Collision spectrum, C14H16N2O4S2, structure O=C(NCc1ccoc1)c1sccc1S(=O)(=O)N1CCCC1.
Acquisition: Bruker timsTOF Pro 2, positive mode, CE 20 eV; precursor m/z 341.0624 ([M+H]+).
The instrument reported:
- abundant (>30%): 81.034 269.990
- less abundant (5-30%): 72.082 244.010 341.063
- low abundance (<5%): 70.066 174.952
